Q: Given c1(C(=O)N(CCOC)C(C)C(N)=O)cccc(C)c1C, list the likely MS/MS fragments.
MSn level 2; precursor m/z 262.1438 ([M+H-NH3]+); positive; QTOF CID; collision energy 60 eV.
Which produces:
133.0654: 0.06 C9H9O+ / 105.0703: 1.00 C8H9+ / 103.0545: 0.46 C8H7+ / 79.0543: 0.68 / 77.0387: 0.79 C6H5+
CCS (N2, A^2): 157.2
